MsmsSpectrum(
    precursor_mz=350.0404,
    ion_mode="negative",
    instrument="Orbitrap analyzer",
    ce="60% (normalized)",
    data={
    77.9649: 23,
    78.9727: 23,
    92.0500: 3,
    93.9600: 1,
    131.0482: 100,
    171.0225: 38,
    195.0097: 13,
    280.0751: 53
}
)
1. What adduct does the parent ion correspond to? [M+Cl]-
2. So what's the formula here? C12H17N3O3S2
3. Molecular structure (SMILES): NS(=O)(=O)c1ccc(NC(=S)NCC2CCCO2)cc1
